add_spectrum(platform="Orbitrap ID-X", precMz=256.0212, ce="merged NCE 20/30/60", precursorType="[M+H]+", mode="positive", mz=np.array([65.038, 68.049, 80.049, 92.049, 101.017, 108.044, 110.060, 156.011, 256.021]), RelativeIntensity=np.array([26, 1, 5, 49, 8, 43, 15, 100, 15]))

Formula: C9H9N3O2S2
Smiles: c1cc(N)ccc1S(=O)(=O)Nc1nccs1
Name: sulfathiazole
